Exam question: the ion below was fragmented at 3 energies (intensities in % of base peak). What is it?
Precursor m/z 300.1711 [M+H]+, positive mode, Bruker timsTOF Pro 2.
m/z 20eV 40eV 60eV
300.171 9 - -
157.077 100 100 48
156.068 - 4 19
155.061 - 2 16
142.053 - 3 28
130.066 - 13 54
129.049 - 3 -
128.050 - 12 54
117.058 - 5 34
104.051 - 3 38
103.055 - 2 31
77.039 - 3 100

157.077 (C10H9N2+) dominates at low energy and 77.039 (C6H5+) at high energy.
1. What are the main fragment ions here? 157.077 C10H9N2+; 156.068 C10H8N2+; 155.061 C10H7N2+; 142.053 C9H6N2+; 128.050 C9H6N+; 104.051 C7H6N+; 77.039 C6H5+
2. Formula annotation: C17H21N3O2
3. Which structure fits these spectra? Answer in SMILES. CC1C(C(=O)O)CCCN1Cc1cnn(-c2ccccc2)c1
